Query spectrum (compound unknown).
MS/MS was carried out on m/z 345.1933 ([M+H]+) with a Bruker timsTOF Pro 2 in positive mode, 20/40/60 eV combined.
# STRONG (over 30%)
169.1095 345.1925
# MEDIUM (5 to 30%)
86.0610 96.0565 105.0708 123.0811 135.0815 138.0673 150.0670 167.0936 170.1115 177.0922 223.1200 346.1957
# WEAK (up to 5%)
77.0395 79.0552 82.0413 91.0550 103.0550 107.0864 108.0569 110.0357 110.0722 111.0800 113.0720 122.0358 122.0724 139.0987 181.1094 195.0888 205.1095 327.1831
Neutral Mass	344.1848
Precursor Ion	C18H25N4O3+
Fragments	177.0922 C11H13O2+, 169.1095 C7H13N4O+, 135.0815 C9H11O+, 105.0708 C8H9+, 96.0565 C4H6N3+
Formula	C18H24N4O3
Rdbe	9
Groups	amide, benzene ring, pyrazole
Smiles	Cc1cc(C)cc(OCCC(=O)Nc2cnn(CC(=O)N(C)C)c2)c1
